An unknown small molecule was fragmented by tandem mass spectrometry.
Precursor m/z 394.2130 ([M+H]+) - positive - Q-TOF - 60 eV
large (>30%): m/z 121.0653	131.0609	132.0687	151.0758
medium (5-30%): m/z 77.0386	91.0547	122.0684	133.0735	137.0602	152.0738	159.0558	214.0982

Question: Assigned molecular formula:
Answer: C23H27N3O3
Question: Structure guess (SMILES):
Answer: COc1ccc(CN(CC2CCC2)C(=O)Cc2c[nH]c3ncccc23)c(OC)c1
